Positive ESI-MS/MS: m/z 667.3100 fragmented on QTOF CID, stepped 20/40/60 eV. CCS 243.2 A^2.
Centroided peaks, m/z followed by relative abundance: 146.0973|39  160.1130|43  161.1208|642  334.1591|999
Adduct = [2M+H]+
Neutral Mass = 333.1511
Formula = C17H23N3O2S
Smiles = CCc1cccc2c1N(S(=O)(=O)c1cn(C(C)C)cn1)CCC2
